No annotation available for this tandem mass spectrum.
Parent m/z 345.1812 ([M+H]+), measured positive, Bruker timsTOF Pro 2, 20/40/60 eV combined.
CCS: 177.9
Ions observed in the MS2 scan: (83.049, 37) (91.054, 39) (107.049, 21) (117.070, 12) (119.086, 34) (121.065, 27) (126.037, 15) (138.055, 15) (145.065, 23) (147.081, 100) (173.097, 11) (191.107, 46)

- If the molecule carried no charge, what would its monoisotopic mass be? 344.1736
- What's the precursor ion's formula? C19H25N2O4+
- Major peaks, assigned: 191.107 C12H15O2+; 147.081 C10H11O+; 119.086 C9H11+; 91.054 C7H7+; 83.049 C5H7O+
- Identify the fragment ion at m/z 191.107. C12H15O2+
- For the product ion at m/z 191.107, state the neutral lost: C7H10N2O2
- What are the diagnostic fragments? 107.049 = hydroxybenzyl; 91.054 = benzyl/tropylium
- Top-ranked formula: C19H24N2O4
- Equivalents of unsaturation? 9
- functional_groups: amide; benzene ring
- Best-matching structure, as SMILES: c1cc(OCC2CCCO2)ccc1CNC(=O)c1c(CC)noc1C
- Proposed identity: 3-ethyl-5-methyl-N-({4-[(oxolan-2-yl)methoxy]phenyl}methyl)-1,2-oxazole-4-carboxamide
